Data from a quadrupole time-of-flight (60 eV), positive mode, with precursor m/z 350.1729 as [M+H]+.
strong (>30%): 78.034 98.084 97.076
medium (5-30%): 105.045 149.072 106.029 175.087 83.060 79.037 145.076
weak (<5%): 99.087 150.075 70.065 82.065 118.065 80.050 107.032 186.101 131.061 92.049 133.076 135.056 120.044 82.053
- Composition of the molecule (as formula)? C18H19N7O
- Proper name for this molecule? 1-[(1-phenyl-1H-1,2,3,4-tetrazol-5-yl)methyl]-4-(pyridine-2-carbonyl)piperazine
- Propose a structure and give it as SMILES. O=C(c1ccccn1)N1CCN(Cc2nnnn2-c2ccccc2)CC1
